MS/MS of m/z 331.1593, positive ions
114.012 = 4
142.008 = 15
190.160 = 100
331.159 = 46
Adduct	[M+H]+
Candidate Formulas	C17H22N4OS (+1.8 ppm), C14H20F6N2 (-3.2 ppm), C11H24F2N4O3S (-5.1 ppm), C11H27ClN4O3S (+8.4 ppm); 46 CHNOPSFCl formulas within 10 ppm
Formula	C17H22N4OS
Groups	amide; thioether; benzene ring; piperidine
Smiles	Cc1ccc(CC2CCCN(C(=O)CSc3nnc[nH]3)C2)cc1
Instrument	Bruker timsTOF Pro 2
Collision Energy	20 eV
Ccs	179.4
